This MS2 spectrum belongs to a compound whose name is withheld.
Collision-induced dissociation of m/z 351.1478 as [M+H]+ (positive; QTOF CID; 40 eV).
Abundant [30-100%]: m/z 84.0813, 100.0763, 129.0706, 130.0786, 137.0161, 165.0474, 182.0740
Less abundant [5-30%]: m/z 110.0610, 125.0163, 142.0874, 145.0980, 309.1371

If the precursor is [M+H]+, then M = 351.1478 - 1.0073 = 350.1405 Da.
Accurate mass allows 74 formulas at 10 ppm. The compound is C18H23ClN2O3 (+2.3 ppm, 8 rings plus double bonds).
Annotated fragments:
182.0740 C10H13ClN+, loss of C8H11NO3
165.0474 C10H10Cl+, loss of C8H14N2O3
137.0161 C8H6Cl+, loss of C10H18N2O3
130.0786 C10H10+, loss of C8H14ClN2O3
129.0706 C10H9+, loss of C8H15ClN2O3
125.0163 C7H6Cl+, loss of C11H18N2O3; chlorobenzyl
110.0610 C6H8NO+, loss of C12H16ClNO2
100.0763 C5H10NO+, loss of C13H14ClNO2
84.0813 C5H10N+, loss of C13H14ClNO3; tetrahydropyridinium (piperidine type)
Confirmed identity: 1-acetyl-N-{[1-(4-chlorophenyl)cyclopropyl]methyl}-3-hydroxypiperidine-3-carboxamide, C18H23ClN2O3, CC(=O)N1CCCC(O)(C(=O)NCC2(c3ccc(Cl)cc3)CC2)C1
